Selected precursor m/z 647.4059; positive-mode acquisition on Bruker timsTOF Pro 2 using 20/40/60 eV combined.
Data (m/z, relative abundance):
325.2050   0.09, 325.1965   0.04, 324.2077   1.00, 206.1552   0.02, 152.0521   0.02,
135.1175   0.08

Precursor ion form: [2M+H]+. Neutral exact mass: 323.1998. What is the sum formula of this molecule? C20H25N3O. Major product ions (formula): 324.2077 C20H26N3O+, 135.1175 C10H15+. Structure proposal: N#CCCN(C(=O)Cc1cccnc1)C12CC3CC(CC(C3)C1)C2. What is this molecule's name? N-(adamantan-1-yl)-N-(2-cyanoethyl)-2-(pyridin-3-yl)acetamide.
